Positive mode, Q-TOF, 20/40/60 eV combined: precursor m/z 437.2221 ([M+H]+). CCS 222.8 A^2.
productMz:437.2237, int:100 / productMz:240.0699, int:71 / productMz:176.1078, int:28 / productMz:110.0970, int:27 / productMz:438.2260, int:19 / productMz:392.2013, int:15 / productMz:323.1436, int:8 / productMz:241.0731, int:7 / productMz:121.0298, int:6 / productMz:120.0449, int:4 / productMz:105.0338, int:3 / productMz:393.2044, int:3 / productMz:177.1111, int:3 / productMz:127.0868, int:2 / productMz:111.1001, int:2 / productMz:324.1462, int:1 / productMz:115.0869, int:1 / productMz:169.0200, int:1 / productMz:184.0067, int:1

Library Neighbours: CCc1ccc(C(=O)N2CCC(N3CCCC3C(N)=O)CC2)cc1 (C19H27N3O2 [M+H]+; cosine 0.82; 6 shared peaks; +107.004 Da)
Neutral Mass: 436.2144
Candidate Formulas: C21H32N4O4S (+0.9 ppm), C13H28N10O7 (+1.3 ppm), C20H37Cl2F3O2 (+5.9 ppm), C21H35F2O5P (-9.6 ppm); 129 CHNOPSFCl formulas within 10 ppm
Formula: C21H32N4O4S
Precursor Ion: C21H33N4O4S+
Fragments: 240.0699 C11H14NO3S+; 176.1078 C11H14NO+; 110.0970 C7H12N+
Rdbe: 8
Smiles: c1cc(C(=O)N2CCC(N3CCCC3C(N)=O)CC2)ccc1S(=O)(=O)NCC(C)C
